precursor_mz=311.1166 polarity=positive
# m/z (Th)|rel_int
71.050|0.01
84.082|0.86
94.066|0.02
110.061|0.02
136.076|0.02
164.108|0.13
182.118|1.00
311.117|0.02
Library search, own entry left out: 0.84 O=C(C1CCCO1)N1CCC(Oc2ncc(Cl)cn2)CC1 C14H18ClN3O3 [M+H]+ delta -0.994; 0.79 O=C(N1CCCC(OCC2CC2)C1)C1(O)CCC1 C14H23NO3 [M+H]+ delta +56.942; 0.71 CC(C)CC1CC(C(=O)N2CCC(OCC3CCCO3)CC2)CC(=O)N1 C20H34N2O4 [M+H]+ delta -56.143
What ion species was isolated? [M+H]+
What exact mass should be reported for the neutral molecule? 310.1084
Formulas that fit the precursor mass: C11H12F2N8O (-2.9 ppm), C15H19ClN2O3 (+2.9 ppm), C13H15FN4O4 (+5.1 ppm), C12H19FO8 (+9.4 ppm); 46 CHNOPSFCl formulas within 10 ppm
So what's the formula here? C15H19ClN2O3
For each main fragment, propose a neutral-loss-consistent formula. 182.118 C10H16NO2+, 164.108 C10H14NO+, 84.082 C5H10N+
Is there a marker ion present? 84.082 = tetrahydropyridinium (piperidine type)
Structure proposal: O=C(N1CCCC(Oc2ccc(Cl)cn2)C1)C1(O)CCC1
Name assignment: 1-{3-[(5-chloropyridin-2-yl)oxy]piperidine-1-carbonyl}cyclobutan-1-ol
Which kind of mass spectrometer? Bruker timsTOF Pro 2
CE: stepped 20/40/60 eV
Collision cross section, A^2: 168.2
